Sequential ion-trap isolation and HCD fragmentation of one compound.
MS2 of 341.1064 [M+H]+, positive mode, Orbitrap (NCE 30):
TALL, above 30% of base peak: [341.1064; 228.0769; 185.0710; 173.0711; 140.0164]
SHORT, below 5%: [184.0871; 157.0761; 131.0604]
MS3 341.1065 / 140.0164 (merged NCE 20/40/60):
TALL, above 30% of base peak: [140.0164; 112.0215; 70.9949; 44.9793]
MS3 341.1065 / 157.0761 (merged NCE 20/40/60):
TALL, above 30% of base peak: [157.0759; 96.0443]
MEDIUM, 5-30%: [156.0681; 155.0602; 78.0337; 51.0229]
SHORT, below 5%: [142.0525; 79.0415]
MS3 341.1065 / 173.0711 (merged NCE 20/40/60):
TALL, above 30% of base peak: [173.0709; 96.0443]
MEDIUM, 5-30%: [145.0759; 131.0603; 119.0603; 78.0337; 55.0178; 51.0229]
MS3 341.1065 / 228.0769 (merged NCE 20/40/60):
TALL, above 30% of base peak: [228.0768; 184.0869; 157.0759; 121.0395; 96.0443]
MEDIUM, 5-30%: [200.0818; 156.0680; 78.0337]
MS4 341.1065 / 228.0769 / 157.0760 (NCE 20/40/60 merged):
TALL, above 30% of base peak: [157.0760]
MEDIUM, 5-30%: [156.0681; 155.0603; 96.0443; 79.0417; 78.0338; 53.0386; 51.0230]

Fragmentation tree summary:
C17H17N4O2S+, minus C11H11N3O gives C6H6NOS+
C17H17N4O2S+, minus C7H8N2O2S gives C10H9N2+
C17H17N4O2S+, minus C7H8N2OS gives C10H9N2O+
C17H17N4O2S+, minus C5H7NS gives C12H10N3O2+, minus C2HNO2 gives C10H9N2+
Question: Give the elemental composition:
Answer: C17H16N4O2S
Question: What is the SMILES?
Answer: Cc1nc(C)c(C(=O)N2CCc3nc4ccccn4c(=O)c3C2)s1
